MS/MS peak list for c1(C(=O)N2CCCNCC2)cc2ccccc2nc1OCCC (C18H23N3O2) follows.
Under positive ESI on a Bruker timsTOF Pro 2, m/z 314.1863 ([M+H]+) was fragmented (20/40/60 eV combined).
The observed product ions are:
mass/charge: 89.039 101.039 116.050 128.050 156.045 158.061 168.081 172.040 174.056 186.092 214.087 272.140 314.187
Height: 3 4 21 27 6 2 3 35 46 5 100 4 36
assignment: - - [C8H6N+] [C9H6N+] [C10H6NO+] [C10H8NO+] [C12H10N+] [C10H6NO2+] [C10H8NO2+] [C12H12NO+] [C13H12NO2+] [C15H18N3O2+] [C18H24N3O2+]
